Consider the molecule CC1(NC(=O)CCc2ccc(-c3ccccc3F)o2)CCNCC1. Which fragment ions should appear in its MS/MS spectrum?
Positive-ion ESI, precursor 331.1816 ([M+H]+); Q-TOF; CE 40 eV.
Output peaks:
> 30 % | 175.056 [C11H8FO+] / 98.097 [C6H12N+]
5–30 % | 160.088 / 189.071 [C12H10FO+] / 69.070 [C5H9+]
≤ 5 % | 161.076 [C11H10F+] / 71.086 [C5H11+]
